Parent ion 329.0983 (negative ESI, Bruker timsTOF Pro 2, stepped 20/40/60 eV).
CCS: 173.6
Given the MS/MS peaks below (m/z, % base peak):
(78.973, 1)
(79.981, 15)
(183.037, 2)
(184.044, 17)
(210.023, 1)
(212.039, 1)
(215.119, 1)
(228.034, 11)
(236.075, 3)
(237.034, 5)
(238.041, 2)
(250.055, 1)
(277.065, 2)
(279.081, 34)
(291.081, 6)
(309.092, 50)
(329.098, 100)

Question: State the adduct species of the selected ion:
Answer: [M-H]-
Question: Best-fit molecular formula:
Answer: C14H19FN2O4S
Question: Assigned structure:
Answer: Cc1cc(S(N)(=O)=O)cc(C(=O)N2CC(F)CC2CO)c1C
Question: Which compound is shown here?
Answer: 3-[(2S,4S)-4-fluoro-2-(hydroxymethyl)pyrrolidine-1-carbonyl]-4,5-dimethylbenzene-1-sulfonamide
